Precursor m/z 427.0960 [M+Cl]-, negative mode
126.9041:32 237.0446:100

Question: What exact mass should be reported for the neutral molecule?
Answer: 392.1267
Question: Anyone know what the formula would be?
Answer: C16H20N6O4S
Question: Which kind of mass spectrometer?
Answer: Orbitrap ID-X
Question: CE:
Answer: NCE 20%
